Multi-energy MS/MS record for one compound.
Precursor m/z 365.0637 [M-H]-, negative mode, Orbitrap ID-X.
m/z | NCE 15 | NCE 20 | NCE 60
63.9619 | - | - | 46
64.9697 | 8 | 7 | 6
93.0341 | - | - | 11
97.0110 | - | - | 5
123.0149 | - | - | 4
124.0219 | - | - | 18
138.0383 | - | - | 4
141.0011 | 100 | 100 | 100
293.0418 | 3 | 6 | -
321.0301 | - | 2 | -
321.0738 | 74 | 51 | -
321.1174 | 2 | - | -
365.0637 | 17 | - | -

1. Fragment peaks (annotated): 321.0738 C15H17N2O2S2-; 141.0011 C6H5O2S-; 124.0219 C6H6NS-; 63.9619 O2S-
2. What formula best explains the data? C16H18N2O4S2
3. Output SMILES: O=C(O)C(c1ccsc1)N1CCN(S(=O)(=O)c2ccccc2)CC1
